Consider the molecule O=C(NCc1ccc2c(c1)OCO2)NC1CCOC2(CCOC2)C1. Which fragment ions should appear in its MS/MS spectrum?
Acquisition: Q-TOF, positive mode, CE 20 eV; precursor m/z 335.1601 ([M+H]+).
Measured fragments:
strong (>30%): 135.045 158.118 195.077
medium (5-30%): 74.060 141.092 335.160
weak (<5%): 73.040 123.081
Ion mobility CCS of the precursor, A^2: 176.9
